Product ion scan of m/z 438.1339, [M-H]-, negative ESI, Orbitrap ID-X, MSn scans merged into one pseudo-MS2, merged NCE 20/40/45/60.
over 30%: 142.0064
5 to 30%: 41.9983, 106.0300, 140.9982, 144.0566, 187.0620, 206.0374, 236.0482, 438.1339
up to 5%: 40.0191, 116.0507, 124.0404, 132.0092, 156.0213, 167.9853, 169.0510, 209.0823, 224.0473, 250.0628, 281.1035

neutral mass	439.1411
formula	C22H22ClN5O3
smiles	COc1ccc(Cl)cc1NC(=O)C1CCCN(C(=O)c2cc(-c3ccccn3)n[nH]2)C1
name	N-(5-CHLORO-2-METHOXYPHENYL)-1-[5-(PYRIDIN-2-YL)-1H-PYRAZOLE-3-CARBONYL]PIPERIDINE-3-CARBOXAMIDE
